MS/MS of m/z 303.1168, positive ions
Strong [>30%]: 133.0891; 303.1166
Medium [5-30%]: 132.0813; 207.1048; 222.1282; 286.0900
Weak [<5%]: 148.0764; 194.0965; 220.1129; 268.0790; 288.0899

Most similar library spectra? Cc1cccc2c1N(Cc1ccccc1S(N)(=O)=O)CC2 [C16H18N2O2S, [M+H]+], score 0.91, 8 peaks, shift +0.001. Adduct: [M+H]+. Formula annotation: C16H18N2O2S. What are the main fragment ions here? 286.0900 C16H16NO2S+, 268.0790 C16H14NOS+, 222.1282 C16H16N+, 220.1129 C16H14N+, 207.1048 C15H13N+, 133.0891 C9H11N+, 132.0813 C9H10N+. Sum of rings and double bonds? 9. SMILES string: c1(S(N)(=O)=O)ccccc1CN1CCc2c(C)cccc21. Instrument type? Bruker timsTOF Pro 2. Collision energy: 20 eV. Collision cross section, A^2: 165.1.
